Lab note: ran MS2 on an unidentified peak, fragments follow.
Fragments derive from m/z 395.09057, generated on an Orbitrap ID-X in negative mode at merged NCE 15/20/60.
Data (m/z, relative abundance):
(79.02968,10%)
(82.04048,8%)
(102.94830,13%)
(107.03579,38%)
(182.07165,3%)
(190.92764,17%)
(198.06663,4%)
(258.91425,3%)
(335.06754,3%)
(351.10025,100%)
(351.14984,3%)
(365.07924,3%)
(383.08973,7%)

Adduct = [M-H]-
Formula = C20H17ClN4O3
Smiles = COc1ccc2c(c1)C(c1ccc(Cl)cc1)=NC(CC(=O)O)c1nnc(C)n1-2
Name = I-BET762 carboxylic acid
